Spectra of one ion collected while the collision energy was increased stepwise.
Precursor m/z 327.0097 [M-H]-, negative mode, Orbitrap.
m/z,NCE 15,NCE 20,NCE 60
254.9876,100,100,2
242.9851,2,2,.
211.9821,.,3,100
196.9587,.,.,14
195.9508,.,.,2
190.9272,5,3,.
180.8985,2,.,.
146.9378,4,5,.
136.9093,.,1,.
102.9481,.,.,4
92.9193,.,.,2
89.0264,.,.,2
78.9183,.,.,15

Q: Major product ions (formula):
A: 254.9876 C8H8BrN4O-, 78.9183 Br-
Q: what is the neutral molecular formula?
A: C11H13BrN4O3
Q: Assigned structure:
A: CC(C)c1nn2cnn(CCC(=O)O)c(=O)c2c1Br
